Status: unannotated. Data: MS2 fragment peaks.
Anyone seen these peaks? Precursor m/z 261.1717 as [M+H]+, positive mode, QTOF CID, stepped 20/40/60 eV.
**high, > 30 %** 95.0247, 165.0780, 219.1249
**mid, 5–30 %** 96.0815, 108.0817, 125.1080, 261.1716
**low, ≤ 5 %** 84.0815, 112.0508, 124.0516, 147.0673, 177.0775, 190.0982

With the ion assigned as [M+H]+, the free molecule has mass 261.1717 - 1.0073 = 260.1644.
Exam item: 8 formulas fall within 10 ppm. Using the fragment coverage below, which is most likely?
C14H20N4O +2.7 ppm, 100%
C12H25N2O2P -3.6 ppm, 58%
C13H25ClN2O -4.3 ppm, 46%
C13H24O5 +7.9 ppm, 37%
C7H17FN10 +8.7 ppm, 59%
In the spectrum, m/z 95.0247 is attributed to C4H3N2O+ from C14H20N4O, which C7H17FN10 cannot reproduce.
Formula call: C14H20N4O | +2.7 ppm | RDBE 7
Breaking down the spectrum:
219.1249 C11H15N4O+, loss of propene (C3H6)
177.0775 C8H9N4O+, loss of C6H12
165.0780 C7H9N4O+, loss of C7H12
125.1080 C7H13N2+, loss of C7H8N2O
108.0817 C7H10N+, loss of C7H11N3O
96.0815 C6H10N+, loss of C8H11N3O
95.0247 C4H3N2O+, loss of C10H18N2
Substructure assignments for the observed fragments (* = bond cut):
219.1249 *CN(CCC#N)C(=O)c1ccnn1C(C)C
177.0775 *CN(CCC#N)C(=O)c1ccnn1*
165.0780 *N(CCC#N)C(=O)c1ccnn1*
125.1080 *N(CCC#N)CC1CC1
In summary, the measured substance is CC(C)n1nccc1C(=O)N(CCC#N)CC1CC1, of composition C14H20N4O.
